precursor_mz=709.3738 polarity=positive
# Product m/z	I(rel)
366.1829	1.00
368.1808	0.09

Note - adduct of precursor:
[2M+Na]+
Based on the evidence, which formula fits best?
C16H29N3O3S
Instrument:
Bruker timsTOF Pro 2
Energy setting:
20/40/60 eV combined
Collision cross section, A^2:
274.6
